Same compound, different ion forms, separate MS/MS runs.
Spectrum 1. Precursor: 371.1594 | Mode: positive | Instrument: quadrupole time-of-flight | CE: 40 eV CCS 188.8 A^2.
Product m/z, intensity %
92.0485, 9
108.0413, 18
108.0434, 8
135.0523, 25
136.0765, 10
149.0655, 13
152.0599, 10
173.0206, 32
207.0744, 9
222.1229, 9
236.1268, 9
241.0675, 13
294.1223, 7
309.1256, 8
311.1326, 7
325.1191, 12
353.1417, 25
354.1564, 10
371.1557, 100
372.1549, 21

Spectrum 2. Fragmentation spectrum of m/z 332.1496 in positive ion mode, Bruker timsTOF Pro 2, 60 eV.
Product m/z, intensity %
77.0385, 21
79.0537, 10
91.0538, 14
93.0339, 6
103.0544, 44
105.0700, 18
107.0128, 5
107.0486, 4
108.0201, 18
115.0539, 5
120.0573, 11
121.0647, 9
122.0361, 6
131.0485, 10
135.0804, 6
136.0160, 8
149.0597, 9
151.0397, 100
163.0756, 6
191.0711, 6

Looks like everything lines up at 348.1702 from 371.1594 as [M+Na]+, 348.1689 from 332.1496 as [M+H-NH3]+ neutral.
Q: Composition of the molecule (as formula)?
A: C18H24N2O5
Q: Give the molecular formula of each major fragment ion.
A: from the [M+Na]+ precursor, 354.1564 C18H23N2NaO4+; 173.0206 C8H6NaO3+; 136.0765 C8H10NO+; 135.0523 C5H8N2NaO+; 108.0413 C4H7NNaO+
Q: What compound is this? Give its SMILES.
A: COCC1(C(N)=O)CCCN1C(=O)c1ccc(OC2CC2)cc1OC
